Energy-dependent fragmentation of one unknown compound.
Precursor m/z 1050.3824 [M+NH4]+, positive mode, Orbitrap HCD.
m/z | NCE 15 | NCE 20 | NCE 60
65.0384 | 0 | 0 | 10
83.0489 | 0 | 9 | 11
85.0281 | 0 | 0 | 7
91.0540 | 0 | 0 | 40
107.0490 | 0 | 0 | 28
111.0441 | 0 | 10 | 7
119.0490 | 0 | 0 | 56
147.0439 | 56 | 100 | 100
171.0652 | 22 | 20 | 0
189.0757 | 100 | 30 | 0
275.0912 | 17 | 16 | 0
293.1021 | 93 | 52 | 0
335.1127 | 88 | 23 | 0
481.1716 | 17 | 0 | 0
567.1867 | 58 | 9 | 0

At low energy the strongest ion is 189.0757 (C8H13O5+), but at high energy 147.0439 (C9H7O2+) outgrows it.
Fragments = 481.1716 C23H29O11+; 189.0757 C8H13O5+; 171.0652 C8H11O4+; 147.0439 C9H7O2+; 119.0490 C8H7O+; 107.0490 C7H7O+; 91.0540 C7H7+; 83.0489 C5H7O+
Formula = C49H60O24
Smiles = CC(=O)OC1C(C)OC(OC2C(C)OC(OC3C(C)OC(c4c(O)cc(OC5OC(CO)C(O)C5O)c(C(=O)CCc5ccc(O)cc5)c4O)C(O)C3O)C(O)C2OC(=O)C=Cc2ccc(O)cc2)C(O)C1O
